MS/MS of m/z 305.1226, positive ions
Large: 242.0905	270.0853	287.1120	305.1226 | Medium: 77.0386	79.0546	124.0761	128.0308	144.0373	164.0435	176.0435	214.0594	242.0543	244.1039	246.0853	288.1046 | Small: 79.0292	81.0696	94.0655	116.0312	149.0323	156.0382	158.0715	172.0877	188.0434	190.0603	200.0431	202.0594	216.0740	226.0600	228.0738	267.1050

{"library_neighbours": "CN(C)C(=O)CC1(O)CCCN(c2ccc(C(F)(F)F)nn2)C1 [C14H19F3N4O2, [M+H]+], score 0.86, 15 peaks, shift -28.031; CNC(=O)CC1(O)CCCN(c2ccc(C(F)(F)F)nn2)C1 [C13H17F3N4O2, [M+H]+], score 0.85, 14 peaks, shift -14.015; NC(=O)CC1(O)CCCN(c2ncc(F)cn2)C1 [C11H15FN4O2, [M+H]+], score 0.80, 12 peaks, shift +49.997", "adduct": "[M+H]+", "candidate_formulas": "C12H15F3N4O2 (+2.0 ppm), C12H23F3OS2 (+3.6 ppm), C9H22ClFN4O2S (+5.7 ppm), C7H22ClN6O3P (-8.6 ppm), C11H21N4O2PS (+10.0 ppm); 42 CHNOPSFCl formulas within 10 ppm", "formula": "C12H15F3N4O2", "fragments": "287.1120 C12H14F3N4O+; 270.0853 C12H11F3N3O+; 242.0905 C11H11F3N3+", "neutral_losses": "H2O (water) to 287.1120", "smiles": "NC(=O)CC1(O)CCCN(c2ccc(C(F)(F)F)nn2)C1", "instrument": "Bruker timsTOF Pro 2", "collision_energy": "stepped 20/40/60 eV", "ccs": "162.0"}
